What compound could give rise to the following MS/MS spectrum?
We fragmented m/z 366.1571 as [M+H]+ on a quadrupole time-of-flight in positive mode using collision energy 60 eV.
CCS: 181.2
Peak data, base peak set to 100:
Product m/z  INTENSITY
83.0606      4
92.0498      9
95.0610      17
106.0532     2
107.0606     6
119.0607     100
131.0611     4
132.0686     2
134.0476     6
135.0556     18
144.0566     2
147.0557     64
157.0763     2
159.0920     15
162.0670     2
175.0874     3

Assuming [M+H]+, subtracting the adduct gives 366.1571 - 1.0073 = 365.1498 Da for the neutral.
Taking C19H19N5O3 from the 70 candidates at 10 ppm (+2.8 ppm error, RDBE 13).
The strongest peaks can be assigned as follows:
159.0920 C10H11N2+, loss of C9H9N3O3
147.0557 C8H7N2O+, loss of C11H13N3O2
135.0556 C7H7N2O+, loss of C12H13N3O2
119.0607 C7H7N2+, loss of C12H13N3O3
107.0606 C6H7N2+, loss of C13H13N3O3
95.0610 C5H7N2+, loss of C14H13N3O3
92.0498 C6H6N+, loss of C13H14N4O3
Record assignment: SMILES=Cc1cnn(Cc2cc(C(=O)Nc3ccccc3N3CCCC3=O)no2)c1; formula=C19H19N5O3
